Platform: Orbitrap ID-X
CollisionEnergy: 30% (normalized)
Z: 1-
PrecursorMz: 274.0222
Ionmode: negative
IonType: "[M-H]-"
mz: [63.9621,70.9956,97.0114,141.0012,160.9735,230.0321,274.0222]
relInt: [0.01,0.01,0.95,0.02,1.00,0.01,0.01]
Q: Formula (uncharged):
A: C10H13NO4S2
Q: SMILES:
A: Cc1ccc(S(=O)(=O)N2CCCC2C(=O)O)s1
Q: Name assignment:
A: 1-[(5-methylthiophen-2-yl)sulfonyl]pyrrolidine-2-carboxylic acid
